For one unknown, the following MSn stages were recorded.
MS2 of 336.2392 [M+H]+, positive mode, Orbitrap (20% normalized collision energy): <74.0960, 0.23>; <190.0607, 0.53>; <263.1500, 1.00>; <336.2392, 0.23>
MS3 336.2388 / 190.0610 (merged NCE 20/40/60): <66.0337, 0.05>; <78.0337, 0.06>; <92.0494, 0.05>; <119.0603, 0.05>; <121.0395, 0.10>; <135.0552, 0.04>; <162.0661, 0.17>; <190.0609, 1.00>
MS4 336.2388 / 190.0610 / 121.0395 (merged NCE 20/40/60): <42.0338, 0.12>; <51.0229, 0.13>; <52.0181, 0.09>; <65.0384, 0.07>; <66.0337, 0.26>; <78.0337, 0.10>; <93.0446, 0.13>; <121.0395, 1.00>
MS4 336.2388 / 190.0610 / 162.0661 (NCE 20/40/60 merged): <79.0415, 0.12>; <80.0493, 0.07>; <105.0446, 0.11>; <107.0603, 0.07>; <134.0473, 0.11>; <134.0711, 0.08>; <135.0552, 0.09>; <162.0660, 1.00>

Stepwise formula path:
C17H30N5O2+, minus C8H22N2 gives C9H8N3O2+, minus CO gives C8H8N3O+
1. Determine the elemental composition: C17H29N5O2
2. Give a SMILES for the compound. CCN(CC)C(=O)Nc1cc(NC(=O)N(CC)CC)c(C)nc1C
